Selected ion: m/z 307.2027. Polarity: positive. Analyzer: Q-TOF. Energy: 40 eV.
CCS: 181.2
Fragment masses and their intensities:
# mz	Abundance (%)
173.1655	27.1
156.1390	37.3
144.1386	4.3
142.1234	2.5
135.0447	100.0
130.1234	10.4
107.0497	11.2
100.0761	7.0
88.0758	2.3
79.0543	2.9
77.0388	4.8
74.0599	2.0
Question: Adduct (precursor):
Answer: [M+H]+
Question: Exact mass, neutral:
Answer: 306.1943
Question: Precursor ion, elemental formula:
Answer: C17H27N2O3+
Question: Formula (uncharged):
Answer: C17H26N2O3
Question: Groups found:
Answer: amide; phenol; tertiary amine; benzene ring; morpholine
Question: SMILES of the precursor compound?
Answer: Cc1ccc(O)c(C(=O)NCC2CN(CC(C)C)CCO2)c1
